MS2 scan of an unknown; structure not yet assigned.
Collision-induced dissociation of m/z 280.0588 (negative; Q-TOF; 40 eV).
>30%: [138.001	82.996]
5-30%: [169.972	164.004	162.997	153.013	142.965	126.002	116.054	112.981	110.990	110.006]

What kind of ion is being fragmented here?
[M-H]-
Neutral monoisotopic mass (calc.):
281.0657
Proposed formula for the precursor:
C12H14N3OS2-
Interpreted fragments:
164.004 C7H4N2OS-, 162.997 C7H3N2OS-, 138.001 C6H4NOS-, 126.002 C5H4NOS-, 110.990 C5H3OS-, 110.006 C5H4NS-, 82.996 C4H3S-
Determine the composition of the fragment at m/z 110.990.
C5H3OS-
Which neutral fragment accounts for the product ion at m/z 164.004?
C5H10NS
Neutral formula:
C12H15N3OS2
How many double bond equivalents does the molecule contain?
7
What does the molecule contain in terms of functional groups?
amide, thiophene
Compound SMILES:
CC(C)(C)c1nnc(CNC(=O)c2ccsc2)s1
Any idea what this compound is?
N-[(5-tert-butyl-1,3,4-thiadiazol-2-yl)methyl]thiophene-3-carboxamide
